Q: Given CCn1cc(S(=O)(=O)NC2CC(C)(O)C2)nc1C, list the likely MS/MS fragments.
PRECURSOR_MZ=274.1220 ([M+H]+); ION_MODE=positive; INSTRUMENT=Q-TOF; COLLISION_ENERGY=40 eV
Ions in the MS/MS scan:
# INTENSE
83.0732 [C5H9N+], 109.0765 [C6H9N2+], 173.0383 [C6H9N2O2S+]
# MODERATE
67.0544 [C5H7+], 68.0499 [C4H6N+], 82.0650 [C5H8N+], 111.0911 [C6H11N2+], 115.0331 [C4H7N2S+], 129.0489 [C5H9N2S+], 190.0644 [C6H12N3O2S+]
